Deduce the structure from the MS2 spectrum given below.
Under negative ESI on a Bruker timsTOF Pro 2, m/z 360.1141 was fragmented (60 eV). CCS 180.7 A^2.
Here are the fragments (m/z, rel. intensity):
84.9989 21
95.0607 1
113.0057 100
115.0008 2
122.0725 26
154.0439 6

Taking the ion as [M-H]-, the neutral mass is 360.1141 + 1.0073 = 361.1214 Da.
Of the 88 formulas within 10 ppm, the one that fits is C16H19N5O3S (+1.4 ppm, RDBE 10).
Fragments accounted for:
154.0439 C6H8N3S-, loss of C10H10N2O3
122.0725 C6H8N3-, loss of C10H10N2O3S
84.9989 C3H3NS-, loss of C13H15N4O3
Putative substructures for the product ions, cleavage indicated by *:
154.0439 *Sc1nnc(C)n1CC=C
122.0725 *c1nnc(C)n1CC=C
Output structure C=CCn1c(C)nnc1SCCC(=O)Nc1cccc([N+](=O)[O-])c1C, formula C16H19N5O3S.
